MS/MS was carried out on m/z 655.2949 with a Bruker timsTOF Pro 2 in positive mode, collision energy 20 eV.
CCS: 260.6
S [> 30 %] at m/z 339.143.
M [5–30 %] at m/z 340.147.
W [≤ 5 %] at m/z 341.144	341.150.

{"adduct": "[2M+Na]+", "neutral_mass": "316.1535", "formula": "C16H20N4O3", "precursor_ion": "C32H40N8NaO6+"}
